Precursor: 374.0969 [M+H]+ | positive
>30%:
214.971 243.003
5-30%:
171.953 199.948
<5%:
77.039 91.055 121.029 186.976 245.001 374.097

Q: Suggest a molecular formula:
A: C16H24BrNO4
Q: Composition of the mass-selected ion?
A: C16H25BrNO4+
Q: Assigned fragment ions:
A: 243.003 C10H12BrO2+; 214.971 C8H8BrO2+; 199.948 C7H5BrO2+; 171.953 C6H5BrO+
Q: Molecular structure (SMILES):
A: CCOc1cc(CNCC2(O)CCOCC2)cc(Br)c1OC
Q: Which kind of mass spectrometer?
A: Bruker timsTOF Pro 2
Q: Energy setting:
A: 20/40/60 eV combined
Q: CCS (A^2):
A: 186.6
